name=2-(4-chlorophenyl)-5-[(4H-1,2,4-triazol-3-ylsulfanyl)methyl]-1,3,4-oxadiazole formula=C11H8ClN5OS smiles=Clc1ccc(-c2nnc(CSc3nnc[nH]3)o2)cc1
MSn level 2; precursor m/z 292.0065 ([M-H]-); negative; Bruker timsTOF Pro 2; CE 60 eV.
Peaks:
strong (>30%): 81.976 98.990 99.998 110.990
medium (5-30%): 70.984 136.992
weak (<5%): 68.026
CCS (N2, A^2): 161.3
